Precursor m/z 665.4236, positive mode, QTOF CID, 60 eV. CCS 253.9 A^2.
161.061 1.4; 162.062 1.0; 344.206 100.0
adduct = [2M+Na]+
neutral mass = 321.2165
formula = C16H27N5O2
fragments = 344.206 C16H27N5NaO2+
smiles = CCn1cc(NC(=O)C2CCN(C(=O)N(C)C(C)C)CC2)cn1
